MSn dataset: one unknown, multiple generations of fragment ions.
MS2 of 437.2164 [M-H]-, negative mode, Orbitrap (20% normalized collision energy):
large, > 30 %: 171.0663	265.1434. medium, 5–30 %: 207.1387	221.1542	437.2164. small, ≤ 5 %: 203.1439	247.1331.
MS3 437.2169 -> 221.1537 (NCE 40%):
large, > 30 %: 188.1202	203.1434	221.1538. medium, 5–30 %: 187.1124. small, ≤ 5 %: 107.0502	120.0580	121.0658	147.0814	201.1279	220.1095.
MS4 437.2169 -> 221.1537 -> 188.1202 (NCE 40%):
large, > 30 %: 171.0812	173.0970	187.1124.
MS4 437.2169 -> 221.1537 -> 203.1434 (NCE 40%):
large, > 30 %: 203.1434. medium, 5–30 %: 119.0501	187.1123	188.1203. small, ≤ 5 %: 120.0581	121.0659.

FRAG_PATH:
C23H33O8- -(C9H12O6)-> C14H21O2- -(CH5O)-> C13H16O-
C23H33O8- -(C9H12O6)-> C14H21O2- -(H2O)-> C14H19O-
Question: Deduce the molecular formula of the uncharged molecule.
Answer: C23H34O8
Question: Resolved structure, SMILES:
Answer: CC(O)C(O)C=CC=CC(=O)OC1C=C(C(=O)O)C(O)(CO)C2(C)CCCC(C)(C)C12
